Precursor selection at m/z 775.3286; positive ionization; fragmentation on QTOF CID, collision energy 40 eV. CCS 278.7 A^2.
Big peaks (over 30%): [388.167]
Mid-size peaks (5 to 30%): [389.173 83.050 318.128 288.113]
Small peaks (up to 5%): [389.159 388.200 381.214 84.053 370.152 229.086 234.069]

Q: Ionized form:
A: [2M+H]+
Q: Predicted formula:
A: C20H22FN3O4
Q: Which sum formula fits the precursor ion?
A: C40H45F2N6O8+
Q: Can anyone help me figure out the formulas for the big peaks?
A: 388.167 C20H23FN3O4+, 83.050 C5H7O+
Q: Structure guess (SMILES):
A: CCC1CN(C(=O)c2ccc(=O)n(-c3ccc(F)cc3)n2)CC2(CCOC2)O1
